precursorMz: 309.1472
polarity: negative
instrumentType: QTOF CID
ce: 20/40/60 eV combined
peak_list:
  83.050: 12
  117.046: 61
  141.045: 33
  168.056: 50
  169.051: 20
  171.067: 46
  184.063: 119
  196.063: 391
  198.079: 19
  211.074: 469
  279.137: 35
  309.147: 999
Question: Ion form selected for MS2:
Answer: [M-H]-
Question: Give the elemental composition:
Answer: C16H18N6O
Question: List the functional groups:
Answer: alcohol; aniline nitrogen; pyridine
Question: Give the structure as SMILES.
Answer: OCC(CNc1ccc2nnc(-c3ccncc3)n2n1)C1CC1
